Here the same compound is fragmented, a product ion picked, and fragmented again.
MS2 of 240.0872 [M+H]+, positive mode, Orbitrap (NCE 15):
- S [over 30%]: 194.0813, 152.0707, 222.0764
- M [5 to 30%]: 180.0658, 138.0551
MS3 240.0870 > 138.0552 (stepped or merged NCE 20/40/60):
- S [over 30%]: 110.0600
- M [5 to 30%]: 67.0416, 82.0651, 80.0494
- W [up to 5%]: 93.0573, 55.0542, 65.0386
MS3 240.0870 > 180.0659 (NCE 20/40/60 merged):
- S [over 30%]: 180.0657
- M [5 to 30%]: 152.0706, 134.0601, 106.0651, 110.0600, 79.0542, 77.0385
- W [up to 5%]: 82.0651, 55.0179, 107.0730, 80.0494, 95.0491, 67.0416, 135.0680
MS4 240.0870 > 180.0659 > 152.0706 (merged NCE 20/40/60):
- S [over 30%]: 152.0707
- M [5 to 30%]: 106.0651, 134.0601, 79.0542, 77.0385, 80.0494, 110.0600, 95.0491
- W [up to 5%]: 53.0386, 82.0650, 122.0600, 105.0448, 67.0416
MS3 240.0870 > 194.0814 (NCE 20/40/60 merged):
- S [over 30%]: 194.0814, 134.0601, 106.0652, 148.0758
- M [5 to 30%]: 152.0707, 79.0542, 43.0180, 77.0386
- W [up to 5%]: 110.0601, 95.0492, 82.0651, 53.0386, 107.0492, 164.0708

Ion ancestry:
C11H14NO5+ -(C4H6O3)-> C7H8NO2+
C11H14NO5+ -(C2H4O2)-> C9H10NO3+ -(CO)-> C8H10NO2+
C11H14NO5+ -(CH2O2)-> C10H12NO3+
formula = C11H13NO5
class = Organooxygen compounds / Carbonyl compounds
name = 3-[5-acetyl-4-(carboxymethyl)-1H-pyrrol-3-yl]propanoic acid
smiles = OC(=O)Cc1c(CCC(=O)O)c[nH]c1C(C)=O
